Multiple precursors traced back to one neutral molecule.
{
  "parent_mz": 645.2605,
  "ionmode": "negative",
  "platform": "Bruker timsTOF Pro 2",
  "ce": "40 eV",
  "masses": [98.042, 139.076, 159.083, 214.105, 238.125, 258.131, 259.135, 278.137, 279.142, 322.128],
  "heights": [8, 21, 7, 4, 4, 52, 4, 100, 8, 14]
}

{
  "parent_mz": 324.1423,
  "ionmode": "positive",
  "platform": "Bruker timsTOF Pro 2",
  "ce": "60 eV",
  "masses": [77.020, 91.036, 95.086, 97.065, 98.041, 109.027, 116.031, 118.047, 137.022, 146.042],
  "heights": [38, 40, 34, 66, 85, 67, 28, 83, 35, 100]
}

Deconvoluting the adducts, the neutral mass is 323.1339 from 645.2605 as [2M-H]-, 323.1350 from 324.1423 as [M+H]+.
Formula: C14H20F3NO4
Give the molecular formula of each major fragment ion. from the [M+H]+ precursor, 146.042 C6H6F2NO+; 118.047 C5H6F2N+; 109.027 C4H4F3+; 97.065 C6H9O+; 91.036 C4H5F2+
In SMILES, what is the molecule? CC1OC(C)C(C(=O)N2CCC(C(=O)O)(C(F)(F)F)C2)C1C
